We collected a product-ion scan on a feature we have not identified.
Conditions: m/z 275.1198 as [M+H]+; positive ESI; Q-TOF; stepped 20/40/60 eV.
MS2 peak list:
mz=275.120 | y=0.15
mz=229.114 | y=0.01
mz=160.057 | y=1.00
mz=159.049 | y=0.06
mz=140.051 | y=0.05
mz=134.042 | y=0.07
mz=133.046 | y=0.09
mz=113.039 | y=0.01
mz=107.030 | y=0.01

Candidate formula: C15H15FN2O2. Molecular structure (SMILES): O=C(O)C1CCCN1Cc1ccc(F)c2cccnc12.
